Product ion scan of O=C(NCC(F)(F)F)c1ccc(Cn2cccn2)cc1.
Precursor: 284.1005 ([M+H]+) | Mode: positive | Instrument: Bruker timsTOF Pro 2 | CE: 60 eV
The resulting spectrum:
77.0392:7 89.0391:37[C7H5+] 90.0471:100 92.0617:7 107.0500:13[C7H7O+] 117.0577:9[C8H7N+] 118.0421:14 118.0662:22 119.0739:33 141.0512:2 168.0624:13[C9H8F2N+] 188.0688:22[C9H9F3N+]
